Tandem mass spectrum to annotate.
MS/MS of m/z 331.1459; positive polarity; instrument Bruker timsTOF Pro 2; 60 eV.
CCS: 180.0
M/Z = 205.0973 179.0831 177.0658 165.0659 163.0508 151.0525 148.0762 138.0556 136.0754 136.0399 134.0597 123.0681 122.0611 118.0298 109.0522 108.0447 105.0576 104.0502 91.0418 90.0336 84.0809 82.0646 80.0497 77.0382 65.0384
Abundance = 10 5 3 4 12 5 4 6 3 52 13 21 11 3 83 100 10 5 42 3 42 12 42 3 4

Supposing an [M+H]+ ion, M works out to 331.1459 - 1.0073 = 330.1386 Da.
Mass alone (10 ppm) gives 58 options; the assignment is C18H19FN2O3, error +2.0 ppm, RDBE 10.
Main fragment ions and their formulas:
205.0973 C11H13N2O2+, loss of C7H7FO
109.0522 C6H7NO+, loss of C12H13FNO2
108.0447 C6H6NO+, loss of C12H14FNO2
91.0418 C6H5N+, loss of C12H15FNO3
84.0809 C5H10N+, loss of C13H10FNO3; tetrahydropyridinium (piperidine type)
82.0646 C5H8N+, loss of C13H12FNO3
80.0497 C5H6N+, loss of C13H14FNO3
On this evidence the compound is 5-[4-(2-fluorophenoxy)piperidine-1-carbonyl]-4-methyl-1,2-dihydropyridin-2-one (C18H19FN2O3), SMILES Cc1cc(=O)[nH]cc1C(=O)N1CCC(Oc2ccccc2F)CC1.
